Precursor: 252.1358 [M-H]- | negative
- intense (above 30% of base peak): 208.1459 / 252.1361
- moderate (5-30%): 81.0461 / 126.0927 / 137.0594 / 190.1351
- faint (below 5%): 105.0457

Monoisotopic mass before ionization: 253.1426. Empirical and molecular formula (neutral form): C12H19N3O3. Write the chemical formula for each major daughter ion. 208.1459 C11H18N3O-; 190.1351 C11H16N3-; 137.0594 C8H9O2-; 126.0927 C7H12NO-; 81.0461 C4H5N2-. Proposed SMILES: Cn1cncc1C(=O)N(CC(=O)O)CC(C)(C)C. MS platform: Bruker timsTOF Pro 2. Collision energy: 20 eV. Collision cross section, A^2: 161.0.
